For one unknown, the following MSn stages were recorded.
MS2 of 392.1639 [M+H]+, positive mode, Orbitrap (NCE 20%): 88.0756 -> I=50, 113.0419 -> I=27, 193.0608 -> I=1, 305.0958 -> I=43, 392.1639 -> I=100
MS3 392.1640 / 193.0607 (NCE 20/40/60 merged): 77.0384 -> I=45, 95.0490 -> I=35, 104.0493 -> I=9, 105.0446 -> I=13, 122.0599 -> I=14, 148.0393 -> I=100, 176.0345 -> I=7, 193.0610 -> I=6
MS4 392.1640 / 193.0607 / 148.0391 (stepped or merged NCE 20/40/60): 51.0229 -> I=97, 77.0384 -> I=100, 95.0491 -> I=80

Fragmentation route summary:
C19H26N3O4S+, minus C10H17NOS gives C9H9N2O3+, minus CH3NO gives C8H6NO2+
formula	C19H25N3O4S
smiles	O=C(Cn1c(=O)oc2ccccc21)NCC1(N2CCOCC2)CCSCC1
